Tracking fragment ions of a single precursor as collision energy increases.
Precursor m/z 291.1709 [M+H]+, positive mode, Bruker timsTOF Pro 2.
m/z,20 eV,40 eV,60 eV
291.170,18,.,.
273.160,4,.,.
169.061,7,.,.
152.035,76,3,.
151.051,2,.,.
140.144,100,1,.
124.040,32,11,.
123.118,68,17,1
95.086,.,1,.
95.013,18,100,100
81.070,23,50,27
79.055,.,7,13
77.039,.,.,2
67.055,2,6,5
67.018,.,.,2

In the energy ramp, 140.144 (C9H18N+) starts as the base peak and 95.013 (C5H3O2+) ends as it.
{"fragments": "152.035 C7H6NO3+; 140.144 C9H18N+; 124.040 C6H6NO2+; 123.118 C9H15+; 95.013 C5H3O2+; 81.070 C6H9+; 79.055 C6H7+", "formula": "C16H22N2O3", "smiles": "CC(NC(=O)CNC(=O)c1ccoc1)C1CC2CCC1C2"}
